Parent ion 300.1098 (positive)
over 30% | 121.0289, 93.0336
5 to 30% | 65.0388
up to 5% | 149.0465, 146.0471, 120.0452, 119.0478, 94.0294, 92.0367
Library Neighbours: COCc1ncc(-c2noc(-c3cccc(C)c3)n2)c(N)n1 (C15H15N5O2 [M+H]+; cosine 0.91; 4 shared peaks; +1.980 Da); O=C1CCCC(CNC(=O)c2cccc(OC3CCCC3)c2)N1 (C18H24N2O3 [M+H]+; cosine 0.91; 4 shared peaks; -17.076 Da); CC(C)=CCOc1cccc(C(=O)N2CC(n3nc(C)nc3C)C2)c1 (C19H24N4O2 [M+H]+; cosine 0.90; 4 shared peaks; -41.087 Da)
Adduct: [M+H]+
Candidate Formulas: C8H19Cl2N7O (-1.0 ppm), C14H13N5O3 (+2.3 ppm), C11H20ClF2N3S (-3.1 ppm), C12H18N3O4P (-3.2 ppm), C11H17N5O3S (-9.0 ppm); 34 CHNOPSFCl formulas within 10 ppm
Formula: C14H13N5O3
Fragments: 93.0336 C6H5O+; 92.0367 C5H4N2+; 65.0388 C5H5+
Smiles: n1c(-c2cnc(COC)nc2N)noc1-c1cccc(O)c1
Instrument: Bruker timsTOF Pro 2
Collision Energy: 60 eV
Ccs: 168.6
